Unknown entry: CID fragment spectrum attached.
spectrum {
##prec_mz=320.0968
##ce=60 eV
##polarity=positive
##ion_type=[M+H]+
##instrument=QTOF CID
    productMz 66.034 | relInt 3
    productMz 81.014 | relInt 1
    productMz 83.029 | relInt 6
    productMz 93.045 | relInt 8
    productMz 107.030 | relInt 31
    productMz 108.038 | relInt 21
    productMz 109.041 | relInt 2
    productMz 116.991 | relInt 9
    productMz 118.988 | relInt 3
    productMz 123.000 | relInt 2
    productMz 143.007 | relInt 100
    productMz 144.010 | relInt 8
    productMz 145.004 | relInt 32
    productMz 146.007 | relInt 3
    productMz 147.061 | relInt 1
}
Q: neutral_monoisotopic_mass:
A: 319.0888
Q: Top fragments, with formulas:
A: 143.007 C7H5ClF+, 108.038 C7H5F+, 107.030 C7H4F+
Q: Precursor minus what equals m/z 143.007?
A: C9H11N3O
Q: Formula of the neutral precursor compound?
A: C16H15ClFN3O
Q: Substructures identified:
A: amide; benzene ring; aryl fluoride; aryl chloride
Q: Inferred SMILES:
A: Cc1cnc(C(=O)N(Cc2c(F)cccc2Cl)C2CC2)cn1
